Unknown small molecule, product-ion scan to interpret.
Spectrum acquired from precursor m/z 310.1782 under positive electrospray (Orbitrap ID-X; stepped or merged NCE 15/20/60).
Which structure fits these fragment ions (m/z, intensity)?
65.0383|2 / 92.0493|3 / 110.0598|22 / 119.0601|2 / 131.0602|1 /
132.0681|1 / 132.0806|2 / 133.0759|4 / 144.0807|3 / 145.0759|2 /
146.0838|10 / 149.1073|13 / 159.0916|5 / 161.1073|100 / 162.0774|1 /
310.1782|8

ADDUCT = [M+H]+
NEUTRAL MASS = 309.1702
PRECURSOR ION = C16H20N7+
FRAGMENTS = 161.1073 C10H13N2+; 159.0916 C10H11N2+; 149.1073 C9H13N2+; 146.0838 C9H10N2+; 133.0759 C8H9N2+
FORMULA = C16H19N7
RDBE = 11
GROUPS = aniline nitrogen, pyridine, pyrrolidine, imidazole, pyrimidine
SMILES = Cn1cnc2c(NCc3cccnc3N3CCCC3)ncnc21
